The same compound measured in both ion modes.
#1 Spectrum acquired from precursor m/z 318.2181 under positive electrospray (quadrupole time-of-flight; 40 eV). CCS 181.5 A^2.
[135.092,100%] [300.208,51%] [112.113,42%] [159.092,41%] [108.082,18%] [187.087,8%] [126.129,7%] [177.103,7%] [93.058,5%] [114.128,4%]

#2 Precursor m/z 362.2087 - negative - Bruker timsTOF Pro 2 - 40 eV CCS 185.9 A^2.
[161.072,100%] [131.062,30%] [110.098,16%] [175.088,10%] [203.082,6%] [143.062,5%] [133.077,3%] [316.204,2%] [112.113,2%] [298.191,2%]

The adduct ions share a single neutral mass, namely 317.2108 from 318.2181 as [M+H]+; 317.2105 from 362.2087 as [M+HCOO]-.
Q: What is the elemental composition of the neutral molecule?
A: C18H27N3O2
Q: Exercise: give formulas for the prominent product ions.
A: from the [M+HCOO]- precursor, 203.082 C11H11N2O2-; 175.088 C10H11N2O-; 161.072 C9H9N2O-; 131.062 C8H7N2-; 110.098 C7H12N-
Q: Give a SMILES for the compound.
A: CC(=O)Nc1ccc(C)cc1NCC(=O)N1C(C)CCCC1C
